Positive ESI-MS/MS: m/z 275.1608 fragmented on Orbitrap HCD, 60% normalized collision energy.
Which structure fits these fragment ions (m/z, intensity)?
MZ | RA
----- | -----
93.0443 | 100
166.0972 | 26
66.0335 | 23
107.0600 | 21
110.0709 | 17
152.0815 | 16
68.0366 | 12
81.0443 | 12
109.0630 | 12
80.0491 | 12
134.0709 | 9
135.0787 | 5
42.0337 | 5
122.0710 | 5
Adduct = [M+H]+
Formula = C13H18N6O
Groups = methoxy; aniline nitrogen; pyrimidine
Smiles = c1(C2CN(c3cc(C)nc(COC)n3)C2)n[nH]c(C)n1
